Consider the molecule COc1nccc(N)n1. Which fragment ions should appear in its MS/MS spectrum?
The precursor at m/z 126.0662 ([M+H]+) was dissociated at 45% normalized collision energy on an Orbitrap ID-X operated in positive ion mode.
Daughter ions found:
Strong, over 30%: 94.040 95.024 109.039 126.066
Medium, 5 to 30%: 42.034 56.049 58.029 66.034 67.029 69.045 82.029 83.060
